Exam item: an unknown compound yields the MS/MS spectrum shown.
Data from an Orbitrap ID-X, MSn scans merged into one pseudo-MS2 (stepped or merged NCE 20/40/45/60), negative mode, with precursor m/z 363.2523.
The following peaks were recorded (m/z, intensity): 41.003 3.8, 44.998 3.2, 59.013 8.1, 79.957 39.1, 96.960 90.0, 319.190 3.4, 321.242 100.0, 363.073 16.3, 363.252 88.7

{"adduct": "[M-H]-", "neutral_mass": "364.2614", "precursor_ion": "C22H35O4-", "fragments": "321.242 C20H33O3-; 319.190 C19H27O4-; 59.013 C2H3O2-; 44.998 CHO2-; 41.003 C2HO-", "formula": "C22H36O4", "class": "Diterpenoids", "smiles": "C=C1CCC2C(C)(COC(C)=O)CCCC2(C)C1CCC(C)CC(=O)O", "reported_from": "Pinus sylvestris, Grindelia glutinosa"}
